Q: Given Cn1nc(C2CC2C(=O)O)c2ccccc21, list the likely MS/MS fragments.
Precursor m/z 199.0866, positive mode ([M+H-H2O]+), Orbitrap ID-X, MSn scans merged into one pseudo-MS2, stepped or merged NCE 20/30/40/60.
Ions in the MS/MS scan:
171.0917,100 "C11H11N2+"; 199.0866,51 "C12H11N2O+"; 144.0807,26 "C10H10N+"; 156.0681,15 "C10H8N2+"; 155.0602,9 "C10H7N2+"; 154.0650,9 "C11H8N+"; 143.0729,7 "C10H9N+"; 115.0542,5; 128.0620,4; 129.0572,4 "C9H7N+"; 95.0491,3; 169.0760,3 "C11H9N2+"; 103.0541,3; 91.0541,3; 170.0840,3 "C11H10N2+"; 145.0648,2
